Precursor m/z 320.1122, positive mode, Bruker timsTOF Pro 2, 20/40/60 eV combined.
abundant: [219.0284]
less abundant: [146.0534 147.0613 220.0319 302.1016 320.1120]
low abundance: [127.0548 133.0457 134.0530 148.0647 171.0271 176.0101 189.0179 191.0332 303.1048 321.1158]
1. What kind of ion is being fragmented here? [M+H]+
2. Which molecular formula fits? C17H18FNO2S
3. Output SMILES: O=C(c1cc(-c2ccc(F)cc2)c(C)s1)N1CCC(C)(O)C1
4. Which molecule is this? 1-[4-(4-fluorophenyl)-5-methylthiophene-2-carbonyl]-3-methylpyrrolidin-3-ol
